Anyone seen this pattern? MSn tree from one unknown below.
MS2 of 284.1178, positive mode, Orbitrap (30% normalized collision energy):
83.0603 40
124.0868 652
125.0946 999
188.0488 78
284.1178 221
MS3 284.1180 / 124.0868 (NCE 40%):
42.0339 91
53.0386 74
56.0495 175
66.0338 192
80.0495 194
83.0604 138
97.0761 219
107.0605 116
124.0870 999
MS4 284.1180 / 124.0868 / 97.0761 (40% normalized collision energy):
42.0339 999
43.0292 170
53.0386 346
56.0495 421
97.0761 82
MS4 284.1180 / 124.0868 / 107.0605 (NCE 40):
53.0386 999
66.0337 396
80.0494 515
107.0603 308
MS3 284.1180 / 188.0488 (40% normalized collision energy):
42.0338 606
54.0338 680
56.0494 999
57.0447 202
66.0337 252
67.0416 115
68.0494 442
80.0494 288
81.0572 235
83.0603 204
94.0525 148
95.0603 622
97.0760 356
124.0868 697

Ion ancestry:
C11H18N5O2S+, minus C5H8N2O2S gives C6H10N3+, minus CHN gives C5H9N2+
C11H18N5O2S+, minus C5H8N2O2S gives C6H10N3+, minus H3N gives C6H7N2+
C11H18N5O2S+, minus C5H8N2 gives C6H10N3O2S+
Question: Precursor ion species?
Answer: [M+H]+
Question: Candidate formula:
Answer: C11H17N5O2S
Question: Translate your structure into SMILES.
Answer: CCn1cc(S(=O)(=O)Nc2c(C)c(C)nn2C)cn1
